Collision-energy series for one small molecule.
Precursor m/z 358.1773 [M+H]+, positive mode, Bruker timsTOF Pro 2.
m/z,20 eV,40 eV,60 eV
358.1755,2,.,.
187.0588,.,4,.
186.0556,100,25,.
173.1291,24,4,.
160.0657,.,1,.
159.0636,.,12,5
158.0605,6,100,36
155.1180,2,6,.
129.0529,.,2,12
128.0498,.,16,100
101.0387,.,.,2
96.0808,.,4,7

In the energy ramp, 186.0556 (C11H8NO2+) starts as the base peak and 128.0498 (C9H6N+) ends as it.
What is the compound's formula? C19H23N3O4. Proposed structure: CNC(=O)CC1(O)CCCN(C(=O)Cn2ccc3ccccc3c2=O)C1. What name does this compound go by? 2-{3-hydroxy-1-[2-(1-oxo-1,2-dihydroisoquinolin-2-yl)acetyl]piperidin-3-yl}-N-methylacetamide.
